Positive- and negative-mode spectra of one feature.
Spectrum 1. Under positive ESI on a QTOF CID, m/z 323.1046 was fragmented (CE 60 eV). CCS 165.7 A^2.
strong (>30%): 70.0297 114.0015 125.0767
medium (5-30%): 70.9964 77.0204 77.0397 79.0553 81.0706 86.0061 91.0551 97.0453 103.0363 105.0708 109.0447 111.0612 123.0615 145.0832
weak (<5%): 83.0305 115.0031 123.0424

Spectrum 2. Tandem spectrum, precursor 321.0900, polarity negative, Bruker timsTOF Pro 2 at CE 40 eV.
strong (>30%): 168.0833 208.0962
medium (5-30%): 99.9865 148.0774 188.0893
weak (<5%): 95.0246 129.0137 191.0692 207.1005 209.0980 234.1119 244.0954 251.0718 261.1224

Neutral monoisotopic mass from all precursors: 322.0973 from 323.1046 as [M+H]+, 322.0973 from 321.0900 as [M-H]-.
formula	C13H17F3N2O2S
fragments	from the [M-H]- precursor, 208.0962 C9H13F3NO-, 191.0692 C9H10F3O-, 188.0893 C9H12F2NO-, 168.0833 C9H11FNO-, 99.9865 C3H2NOS-
smiles	[nH]1c(CNC(=O)CC2CCC(C(F)(F)F)CC2)csc1=O
